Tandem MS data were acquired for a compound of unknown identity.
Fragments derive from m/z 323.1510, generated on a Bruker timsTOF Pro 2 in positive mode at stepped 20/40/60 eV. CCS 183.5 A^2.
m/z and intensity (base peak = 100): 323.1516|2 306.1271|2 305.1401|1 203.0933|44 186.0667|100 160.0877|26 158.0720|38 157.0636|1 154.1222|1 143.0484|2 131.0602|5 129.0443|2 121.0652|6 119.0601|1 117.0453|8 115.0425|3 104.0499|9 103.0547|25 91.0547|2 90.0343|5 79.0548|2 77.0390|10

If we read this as [M+H]+, the neutral should be 323.1510 - 1.0073 = 322.1437 Da.
A 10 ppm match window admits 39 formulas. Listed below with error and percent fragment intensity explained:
C15H19FN4O3 -1.2 ppm, 96%
C9H20FN8O2P +2.0 ppm, 71%
C18H18N4O2 +2.3 ppm, 96%
C11H15FN10O +7.1 ppm, 96%
C15H22N4O2S -8.1 ppm, 96%
Candidate C18H18N4O2 preferred (+2.3 ppm, RDBE 12); candidates such as C15H19FN4O3 achieve the same coverage only with more heteroatom kinds.
Diagnostic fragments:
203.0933 C10H11N4O+, loss of C8H8O
186.0667 C10H8N3O+, loss of C8H11NO
160.0877 C9H10N3+, loss of C9H9NO2
158.0720 C9H8N3+, loss of C9H11NO2
121.0652 C8H9O+, loss of C10H10N4O
104.0499 C7H6N+, loss of C11H13N3O2
103.0547 C8H7+, loss of C10H12N4O2
90.0343 C6H4N+, loss of C12H15N3O2
77.0390 C6H5+, loss of C12H14N4O2; phenyl
The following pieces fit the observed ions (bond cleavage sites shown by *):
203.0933 *NC(=O)c1ccc(-c2ncn(C)n2)cc1
186.0667 *C(=O)c1ccc(-c2ncn(C)n2)cc1
160.0877 *c1ccc(-c2ncn(C)n2)cc1
158.0720 *c1ccc(-c2ncn(C)n2)cc1
Verdict: Cn1cnc(-c2ccc(C(=O)NC(CO)c3ccccc3)cc2)n1 (formula C18H18N4O2).
Isomers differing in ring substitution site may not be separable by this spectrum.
